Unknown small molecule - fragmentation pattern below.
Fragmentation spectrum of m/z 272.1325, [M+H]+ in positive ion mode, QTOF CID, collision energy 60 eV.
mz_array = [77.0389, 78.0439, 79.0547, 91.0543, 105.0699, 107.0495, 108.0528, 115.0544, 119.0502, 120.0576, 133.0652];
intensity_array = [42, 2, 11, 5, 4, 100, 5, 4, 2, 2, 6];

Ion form [M+H]+; neutral M computed as 272.1325 - 1.0073 = 271.1252.
How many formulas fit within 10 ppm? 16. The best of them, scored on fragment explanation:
C11H15F2N5O +2.8 ppm, 96%
C13H21NO3S +3.7 ppm, 94%
C11H18FN5S -5.4 ppm, 96%
C13H21NO3S and C11H15F2N5O tie on the fragments. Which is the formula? C13H21NO3S (+3.7 ppm, RDBE 4).
Which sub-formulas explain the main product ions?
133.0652 C9H9O+, loss of C4H13NO2S
115.0544 C9H7+, loss of C4H15NO3S
107.0495 C7H7O+, loss of C6H15NO2S; hydroxybenzyl
105.0699 C8H9+, loss of C5H13NO3S
91.0543 C7H7+, loss of C6H15NO3S; benzyl/tropylium
79.0547 C6H7+, loss of C7H15NO3S
77.0389 C6H5+, loss of C7H17NO3S; phenyl
Correct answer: CCCCS(=O)(=O)NCCCc1ccc(O)cc1 with formula C13H21NO3S
